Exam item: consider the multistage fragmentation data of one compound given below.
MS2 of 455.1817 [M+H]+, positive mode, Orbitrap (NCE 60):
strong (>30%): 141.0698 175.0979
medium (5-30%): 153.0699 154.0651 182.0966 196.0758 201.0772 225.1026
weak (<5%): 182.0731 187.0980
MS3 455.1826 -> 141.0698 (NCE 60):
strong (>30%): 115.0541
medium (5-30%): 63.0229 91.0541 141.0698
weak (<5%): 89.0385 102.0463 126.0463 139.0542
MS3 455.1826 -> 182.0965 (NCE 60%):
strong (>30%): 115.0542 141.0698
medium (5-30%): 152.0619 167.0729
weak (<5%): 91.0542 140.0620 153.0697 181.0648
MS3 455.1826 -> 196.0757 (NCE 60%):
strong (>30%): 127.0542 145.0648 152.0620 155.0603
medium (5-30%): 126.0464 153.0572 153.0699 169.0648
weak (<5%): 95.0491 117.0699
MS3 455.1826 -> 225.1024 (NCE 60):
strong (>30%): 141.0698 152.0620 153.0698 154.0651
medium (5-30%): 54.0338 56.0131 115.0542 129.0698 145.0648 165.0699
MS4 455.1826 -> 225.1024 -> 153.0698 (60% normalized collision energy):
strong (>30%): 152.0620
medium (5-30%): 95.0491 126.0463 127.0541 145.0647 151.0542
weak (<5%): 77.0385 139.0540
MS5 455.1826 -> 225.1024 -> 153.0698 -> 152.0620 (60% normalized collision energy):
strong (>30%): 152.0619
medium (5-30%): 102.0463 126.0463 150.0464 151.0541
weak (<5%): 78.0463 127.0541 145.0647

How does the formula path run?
C25H23N6O3+ -(C14H14N6O3)-> C11H9+
C25H23N6O3+ -(C12H11N5O3)-> C13H12N+
C25H23N6O3+ -(C12H13N5O2)-> C13H10NO+
C25H23N6O3+ -(C11H10N4O2)-> C14H13N2O+ -(C2H4N2O)-> C12H9+ -(H)-> C12H8+
Provide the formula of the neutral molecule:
C25H22N6O3
Annotated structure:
Cc1nc(-c2ccc(NC(=O)CN3C(=O)NC(C)(c4ccc5ccccc5c4)C3=O)cc2)n[nH]1
